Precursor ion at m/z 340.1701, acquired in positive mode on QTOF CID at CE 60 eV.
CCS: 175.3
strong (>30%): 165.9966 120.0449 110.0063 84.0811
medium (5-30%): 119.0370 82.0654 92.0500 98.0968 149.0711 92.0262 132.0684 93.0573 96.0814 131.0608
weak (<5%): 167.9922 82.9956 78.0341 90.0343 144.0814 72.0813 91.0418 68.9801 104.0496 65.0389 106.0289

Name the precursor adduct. [M+H]+
What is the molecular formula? C16H25N3O3S
Best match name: N-[(piperidin-3-yl)methyl]-2-(propane-1-sulfonamido)benzamide
Give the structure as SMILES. c1cccc(NS(=O)(=O)CCC)c1C(=O)NCC1CCCNC1
